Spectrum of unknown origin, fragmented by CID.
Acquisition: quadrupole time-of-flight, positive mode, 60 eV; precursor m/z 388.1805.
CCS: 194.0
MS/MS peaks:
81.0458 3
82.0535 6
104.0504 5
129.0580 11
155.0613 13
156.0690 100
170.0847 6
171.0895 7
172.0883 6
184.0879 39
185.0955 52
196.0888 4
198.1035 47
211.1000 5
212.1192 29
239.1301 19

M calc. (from [M+H]+): 388.1805 - 1.0073 = 387.1732 Da
Taking C19H25N5O2S from the 81 candidates at 10 ppm (+0.8 ppm error, RDBE 10).
My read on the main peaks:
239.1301 C14H15N4+, loss of C5H11NO2S
212.1192 C13H14N3+, loss of C6H12N2O2S
198.1035 C12H12N3+, loss of C7H14N2O2S
184.0879 C11H10N3+, loss of C8H16N2O2S
172.0883 C10H10N3+, loss of C9H16N2O2S
156.0690 C10H8N2+, loss of C9H18N3O2S
155.0613 C10H7N2+, loss of C9H19N3O2S
Pieces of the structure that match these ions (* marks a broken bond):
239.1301 *N1CCN(c2ccnc(-c3ccccc3)n2)CC1
172.0883 *N(*)c1ccnc(-c2ccccc2)n1
156.0690 *c1ccnc(-c2ccccc2)n1
155.0613 *c1ccnc(-c2ccccc2)n1
The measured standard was 2-phenyl-4-[4-(piperidine-1-sulfonyl)piperazin-1-yl]pyrimidine (C19H25N5O2S), SMILES O=S(=O)(N1CCCCC1)N1CCN(c2ccnc(-c3ccccc3)n2)CC1.
